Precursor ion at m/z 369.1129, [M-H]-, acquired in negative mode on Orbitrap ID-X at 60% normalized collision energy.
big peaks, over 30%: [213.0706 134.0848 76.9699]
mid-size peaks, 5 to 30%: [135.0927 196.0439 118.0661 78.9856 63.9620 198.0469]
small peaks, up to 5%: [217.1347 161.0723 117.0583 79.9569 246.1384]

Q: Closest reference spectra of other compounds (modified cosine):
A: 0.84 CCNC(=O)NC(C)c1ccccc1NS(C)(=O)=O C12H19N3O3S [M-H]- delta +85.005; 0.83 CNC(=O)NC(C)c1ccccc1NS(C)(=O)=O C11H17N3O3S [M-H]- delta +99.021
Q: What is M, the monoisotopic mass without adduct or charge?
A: 370.1199
Q: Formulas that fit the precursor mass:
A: C13H24Cl2F4N2O (0.0 ppm), C16H22N2O6S (+0.9 ppm), C21H19FO5 (-4.0 ppm); 61 CHNOPSFCl formulas within 5 ppm
Q: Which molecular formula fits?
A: C16H22N2O6S
Q: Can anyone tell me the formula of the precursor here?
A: C16H21N2O6S-
Q: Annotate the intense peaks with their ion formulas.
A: 213.0706 C9H13N2O2S-; 134.0848 C8H10N2-; 76.9699 CHO2S-
Q: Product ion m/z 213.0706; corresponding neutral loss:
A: C7H8O4
Q: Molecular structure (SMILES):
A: CC(NC(=O)C1(C(=O)O)CCOCC1)c1cccc(NS(C)(=O)=O)c1
